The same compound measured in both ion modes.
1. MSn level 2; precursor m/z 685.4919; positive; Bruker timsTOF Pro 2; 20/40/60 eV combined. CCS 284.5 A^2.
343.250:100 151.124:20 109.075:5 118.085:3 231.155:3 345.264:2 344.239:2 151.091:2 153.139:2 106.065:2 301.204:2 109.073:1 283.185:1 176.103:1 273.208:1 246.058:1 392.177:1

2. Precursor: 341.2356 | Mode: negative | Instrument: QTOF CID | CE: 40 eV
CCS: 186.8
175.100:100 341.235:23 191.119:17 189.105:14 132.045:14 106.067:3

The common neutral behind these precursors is 342.2423 from 685.4919 as [2M+H]+, 342.2429 from 341.2356 as [M-H]-.
Formula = C20H30N4O
Fragments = from the [2M+H]+ precursor, 343.250 C20H31N4O+; 151.124 C9H15N2+; 109.075 C6H9N2+
Smiles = Cc1c(C(C)NCc2ccc(NC(=O)C(C)C)cc2)cnn1C(C)C
Name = 2-methyl-N-{4-[({1-[5-methyl-1-(propan-2-yl)-1H-pyrazol-4-yl]ethyl}amino)methyl]phenyl}propanamide
